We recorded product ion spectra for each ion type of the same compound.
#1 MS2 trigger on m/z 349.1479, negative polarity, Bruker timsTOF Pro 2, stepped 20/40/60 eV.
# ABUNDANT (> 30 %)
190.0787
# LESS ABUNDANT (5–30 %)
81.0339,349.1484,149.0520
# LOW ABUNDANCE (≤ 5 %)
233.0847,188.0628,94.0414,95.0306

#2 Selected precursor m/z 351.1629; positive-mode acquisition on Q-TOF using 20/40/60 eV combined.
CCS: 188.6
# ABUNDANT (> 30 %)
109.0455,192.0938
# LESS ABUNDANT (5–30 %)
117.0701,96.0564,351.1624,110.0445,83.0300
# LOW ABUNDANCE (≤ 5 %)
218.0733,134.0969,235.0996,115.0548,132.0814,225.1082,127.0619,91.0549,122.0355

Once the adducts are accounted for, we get 350.1552 from 349.1479 as [M-H]-; 350.1556 from 351.1629 as [M+H]+.
FORMULA	C20H19FN4O
FRAGMENTS	from the [M+H]+ precursor, 218.0733 C11H9FN3O+; 192.0938 C10H11FN3+; 134.0969 C9H12N+; 117.0701 C9H9+; 109.0455 C7H6F+
SMILES	O=C(Nc1ccnn1Cc1ccc(F)cc1)NC1Cc2ccccc2C1
